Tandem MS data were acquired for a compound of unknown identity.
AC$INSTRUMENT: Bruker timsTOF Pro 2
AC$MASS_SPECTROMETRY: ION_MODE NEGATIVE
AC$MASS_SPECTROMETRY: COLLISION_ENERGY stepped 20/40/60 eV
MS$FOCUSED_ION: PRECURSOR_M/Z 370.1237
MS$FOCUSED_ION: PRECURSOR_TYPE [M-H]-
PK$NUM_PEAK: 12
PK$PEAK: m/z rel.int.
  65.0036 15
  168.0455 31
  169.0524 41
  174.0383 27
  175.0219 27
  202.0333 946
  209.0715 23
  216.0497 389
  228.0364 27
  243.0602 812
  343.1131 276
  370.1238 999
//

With [M-H]- as the ion type, we get M = 370.1237 + 1.0073 = 371.1310.
Against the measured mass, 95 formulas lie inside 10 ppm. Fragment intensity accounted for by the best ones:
C19H21N3O3S +1.7 ppm, 100%
C11H17N9O6 +2.1 ppm, 99%
C17H26NO4PS -2.8 ppm, 100%
C13H22N7O2PS +4.4 ppm, 100%
In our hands C19H21N3O3S and C17H26NO4PS covered the product ions equally; we went with C19H21N3O3S (+1.7 ppm, RDBE 11).
Assign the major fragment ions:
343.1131 C18H19N2O3S-, loss of hydrogen cyanide (CHN)
243.0602 C13H11N2OS-, loss of C6H9NO2
Give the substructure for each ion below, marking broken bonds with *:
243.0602 *c1cc(-c2cc(C)sc2C)nc2onc(C)c12
We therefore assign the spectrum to c1c(-c2cc(C)sc2C)nc2onc(C)c2c1C(=O)NCC1CCCO1, a compound of formula C19H21N3O3S.
